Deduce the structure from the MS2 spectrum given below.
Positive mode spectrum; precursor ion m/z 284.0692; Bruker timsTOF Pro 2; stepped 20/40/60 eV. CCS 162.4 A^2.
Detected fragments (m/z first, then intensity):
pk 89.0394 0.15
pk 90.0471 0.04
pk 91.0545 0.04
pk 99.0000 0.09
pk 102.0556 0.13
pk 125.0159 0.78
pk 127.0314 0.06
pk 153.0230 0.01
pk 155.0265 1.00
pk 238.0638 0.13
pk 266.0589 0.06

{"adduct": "[M+H]+", "neutral_mass": "283.0611", "precursor_ion": "C13H15ClNO4+", "fragments": "238.0638 C12H13ClNO2+, 155.0265 C8H8ClO+, 125.0159 C7H6Cl+, 102.0556 C4H8NO2+, 89.0394 C7H5+", "neutral_losses": "CH2O2 (formic acid (or H2O + CO)) to 238.0638", "diagnostic_ions": "125.0159 = chlorobenzyl; 91.0545 = benzyl/tropylium", "formula": "C13H14ClNO4", "rdbe": "7", "groups": "carboxylic acid, amide, methoxy, benzene ring, aryl chloride", "smiles": "COc1ccc(Cl)cc1CC(=O)NC1(C(=O)O)CC1"}
